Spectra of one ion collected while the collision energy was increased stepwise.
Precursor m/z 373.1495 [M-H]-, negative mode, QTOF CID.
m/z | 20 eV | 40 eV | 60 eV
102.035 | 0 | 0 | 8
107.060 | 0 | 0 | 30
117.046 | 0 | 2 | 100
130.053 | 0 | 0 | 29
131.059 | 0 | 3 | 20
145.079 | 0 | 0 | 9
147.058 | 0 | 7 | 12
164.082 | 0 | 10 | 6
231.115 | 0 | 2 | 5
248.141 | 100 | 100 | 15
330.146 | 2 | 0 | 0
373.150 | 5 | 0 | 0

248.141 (C13H18N3O2-) rules the low-energy spectrum, and 117.046 (C7H5N2-) rules the high-energy one.
{"fragments": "248.141 C13H18N3O2-, 147.058 C5H8FN2O2-, 117.046 C7H5N2-, 107.060 C6H7N2-", "formula": "C16H21F3N4O3", "smiles": "O=C(CNc1ccccc1N1CCC(O)CC1)NC(=O)NCC(F)(F)F", "name": "1-(2-{[2-(4-hydroxypiperidin-1-yl)phenyl]amino}acetyl)-3-(2,2,2-trifluoroethyl)urea"}
